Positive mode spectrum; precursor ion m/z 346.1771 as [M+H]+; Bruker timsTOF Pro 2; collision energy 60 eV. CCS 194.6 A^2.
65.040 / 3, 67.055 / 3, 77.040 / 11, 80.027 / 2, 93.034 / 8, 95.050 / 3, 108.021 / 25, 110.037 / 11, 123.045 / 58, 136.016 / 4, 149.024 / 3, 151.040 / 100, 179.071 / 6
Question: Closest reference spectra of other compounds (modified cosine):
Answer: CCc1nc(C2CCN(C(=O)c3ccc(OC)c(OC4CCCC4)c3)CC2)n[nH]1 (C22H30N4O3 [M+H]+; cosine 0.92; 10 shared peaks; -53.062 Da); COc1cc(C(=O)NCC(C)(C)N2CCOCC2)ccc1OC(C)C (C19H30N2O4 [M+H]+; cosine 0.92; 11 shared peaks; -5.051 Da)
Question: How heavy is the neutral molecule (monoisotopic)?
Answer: 345.1689
Question: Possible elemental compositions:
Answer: C18H23N3O4 (+2.8 ppm), C15H27ClF3NO2 (+4.6 ppm), C17H26F2NO2P (+8.4 ppm); 48 CHNOPSFCl formulas within 10 ppm
Question: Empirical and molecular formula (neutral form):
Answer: C18H23N3O4
Question: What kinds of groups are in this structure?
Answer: amide; methoxy; benzene ring; pyrazole
Question: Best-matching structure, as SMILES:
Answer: CCOc1ccc(C(=O)Nc2cnn(CC3CCCO3)c2)cc1OC
Question: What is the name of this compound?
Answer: 4-ethoxy-3-methoxy-N-{1-[(oxolan-2-yl)methyl]-1H-pyrazol-4-yl}benzamide
